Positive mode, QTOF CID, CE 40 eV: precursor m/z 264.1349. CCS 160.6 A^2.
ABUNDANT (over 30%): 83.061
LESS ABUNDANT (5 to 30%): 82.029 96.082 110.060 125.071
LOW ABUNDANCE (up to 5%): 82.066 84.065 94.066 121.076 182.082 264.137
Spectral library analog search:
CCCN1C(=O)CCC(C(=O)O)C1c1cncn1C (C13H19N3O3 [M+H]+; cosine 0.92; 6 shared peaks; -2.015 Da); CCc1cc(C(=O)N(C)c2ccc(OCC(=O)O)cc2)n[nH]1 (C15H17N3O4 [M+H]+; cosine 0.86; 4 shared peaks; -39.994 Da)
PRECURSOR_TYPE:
[M+H]+
Monoisotopic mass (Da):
263.1270
Possible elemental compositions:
C13H17N3O3 (+2.4 ppm), C8H18ClN7O (+5.7 ppm), C13H17F4N (-7.9 ppm); 11 CHNOPSFCl formulas within 10 ppm
Which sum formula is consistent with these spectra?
C13H17N3O3
Parent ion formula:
C13H18N3O3+
Note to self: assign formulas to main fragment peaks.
125.071 C6H9N2O+, 110.060 C6H8NO+, 96.082 C6H10N+, 83.061 C4H7N2+, 82.066 C5H8N+, 82.029 C4H4NO+
Putative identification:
rac-(2R,3R)-1-cyclopropyl-2-(1-methyl-1H-imidazol-5-yl)-6-oxopiperidine-3-carboxylic acid
Inferred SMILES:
Cn1cncc1C1C(C(=O)O)CCC(=O)N1C1CC1
